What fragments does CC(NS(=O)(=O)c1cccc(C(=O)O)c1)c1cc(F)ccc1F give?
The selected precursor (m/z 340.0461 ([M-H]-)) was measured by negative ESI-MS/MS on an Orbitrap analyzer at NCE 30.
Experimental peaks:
{"ions": {"63.9620": [2, "O2S-"], "79.9806": [23, "H2NO2S-"], "113.0204": [14, "C6H3F2-"], "141.0010": 6, "156.0119": 100, "182.0275": 22, "220.0242": 34, "296.0556": [18, "C14H12F2NO2S-"], "340.0455": [3, "C15H12F2NO4S-"]}}
